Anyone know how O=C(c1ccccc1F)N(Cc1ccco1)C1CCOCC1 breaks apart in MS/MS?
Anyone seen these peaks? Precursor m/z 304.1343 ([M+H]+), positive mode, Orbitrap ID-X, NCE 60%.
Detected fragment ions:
Large (over 30%) | 81.0336 [C5H5O+]
Medium (5 to 30%) | 53.0387 [C4H5+] 123.0244 [C7H4FO+]
Small (up to 5%) | 83.0493 [C5H7O+]
